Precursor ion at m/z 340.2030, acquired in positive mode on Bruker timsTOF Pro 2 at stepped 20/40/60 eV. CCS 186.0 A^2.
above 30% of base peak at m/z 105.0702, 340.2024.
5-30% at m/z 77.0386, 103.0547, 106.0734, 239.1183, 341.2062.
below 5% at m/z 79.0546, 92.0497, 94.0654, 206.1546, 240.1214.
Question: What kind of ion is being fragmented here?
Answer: [M+H]+
Question: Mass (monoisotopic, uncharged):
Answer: 339.1947
Question: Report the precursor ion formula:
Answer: C20H26N3O2+
Question: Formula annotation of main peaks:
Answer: 239.1183 C15H15N2O+, 105.0702 C8H9+, 103.0547 C8H7+, 79.0546 C6H7+, 77.0386 C6H5+
Question: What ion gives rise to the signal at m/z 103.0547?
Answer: C8H7+
Question: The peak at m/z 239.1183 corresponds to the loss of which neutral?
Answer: C5H11NO
Question: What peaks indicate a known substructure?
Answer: 77.0386 = phenyl
Question: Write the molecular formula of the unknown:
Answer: C20H25N3O2
Question: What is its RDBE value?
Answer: 10
Question: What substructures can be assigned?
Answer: urea, benzene ring, pyridine
Question: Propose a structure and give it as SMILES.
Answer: Cc1ccccc1CN(Cc1cccnc1)C(=O)NCC1CCCO1
